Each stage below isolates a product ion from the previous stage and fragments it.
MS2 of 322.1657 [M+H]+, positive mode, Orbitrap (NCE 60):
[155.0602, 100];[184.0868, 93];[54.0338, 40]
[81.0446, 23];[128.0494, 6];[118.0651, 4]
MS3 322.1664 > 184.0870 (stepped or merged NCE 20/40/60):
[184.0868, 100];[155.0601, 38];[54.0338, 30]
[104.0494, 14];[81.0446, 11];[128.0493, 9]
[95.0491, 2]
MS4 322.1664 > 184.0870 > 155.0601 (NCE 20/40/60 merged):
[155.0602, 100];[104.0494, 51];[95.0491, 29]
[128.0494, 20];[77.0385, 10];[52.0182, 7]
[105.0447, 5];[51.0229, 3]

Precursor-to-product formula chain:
C18H20N5O+ -(C7H10N2O)-> C11H10N3+ -(CH3N)-> C10H7N2+
FORMULA	C18H19N5O
SMILES	COC1(c2ccnn2C)CN(c2ccnc(-c3ccccc3)n2)C1
